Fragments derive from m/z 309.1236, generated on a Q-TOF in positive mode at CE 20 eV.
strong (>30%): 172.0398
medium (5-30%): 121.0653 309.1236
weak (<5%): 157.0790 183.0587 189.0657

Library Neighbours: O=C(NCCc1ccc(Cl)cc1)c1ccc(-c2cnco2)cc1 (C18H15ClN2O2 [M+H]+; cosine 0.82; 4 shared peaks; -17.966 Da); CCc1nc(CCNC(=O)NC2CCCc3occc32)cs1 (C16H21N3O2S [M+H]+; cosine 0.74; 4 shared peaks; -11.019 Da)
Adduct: [M+H]+
Candidate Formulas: C18H16N2O3 (+0.8 ppm), C10H20N4O5S (+2.9 ppm), C12H21ClN2O5 (+7.9 ppm); 43 CHNOPSFCl formulas within 10 ppm
Formula: C18H16N2O3
Precursor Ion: C18H17N2O3+
Fragments: 172.0398 C10H6NO2+, 121.0653 C8H9O+
Rdbe: 12
Smiles: O=C(NCCc1ccc(O)cc1)c1ccc(-c2cnco2)cc1
